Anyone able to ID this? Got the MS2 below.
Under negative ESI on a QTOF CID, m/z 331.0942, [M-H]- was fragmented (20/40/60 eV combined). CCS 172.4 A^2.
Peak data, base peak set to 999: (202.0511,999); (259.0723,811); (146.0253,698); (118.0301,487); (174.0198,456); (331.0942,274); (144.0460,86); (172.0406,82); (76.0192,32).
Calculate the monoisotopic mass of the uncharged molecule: 332.1008
Which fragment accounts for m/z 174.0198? C9H4NO3-
Molecular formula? C16H16N2O6
Unsaturation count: 10
Which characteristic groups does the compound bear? carboxylic acid, amide, benzene ring
Output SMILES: o1cnc(C(=O)N(C)CCC(=O)O)c1-c1ccc2c(c1)OCCO2
Name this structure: 3-{1-[5-(2,3-dihydro-1,4-benzodioxin-6-yl)-1,3-oxazol-4-yl]-N-methylformamido}propanoic acid
